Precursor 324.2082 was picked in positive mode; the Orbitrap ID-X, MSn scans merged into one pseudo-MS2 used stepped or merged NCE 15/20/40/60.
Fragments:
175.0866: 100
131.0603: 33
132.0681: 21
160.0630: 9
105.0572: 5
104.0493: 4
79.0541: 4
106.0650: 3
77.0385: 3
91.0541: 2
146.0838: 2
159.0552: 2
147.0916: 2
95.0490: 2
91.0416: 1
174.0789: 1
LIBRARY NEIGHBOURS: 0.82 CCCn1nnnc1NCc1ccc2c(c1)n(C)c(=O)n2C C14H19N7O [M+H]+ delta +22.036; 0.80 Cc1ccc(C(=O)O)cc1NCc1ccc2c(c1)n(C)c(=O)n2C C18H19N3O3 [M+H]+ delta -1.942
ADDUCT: [M+H]+
FORMULA: C20H25N3O
FRAGMENTS: 175.0866 C10H11N2O+, 160.0630 C9H8N2O+, 132.0681 C8H8N2+, 131.0603 C8H7N2+, 79.0541 C6H7+
DIAGNOSTIC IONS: 91.0541 = benzyl/tropylium, 77.0385 = phenyl
SMILES: c1cc(CNC(C)CCc2ccccc2)cc2c1n(C)c(=O)n2C
NAME: 1,3-dimethyl-5-{[(4-phenylbutan-2-yl)amino]methyl}-1,3-dihydro-2H-benzimidazol-2-one
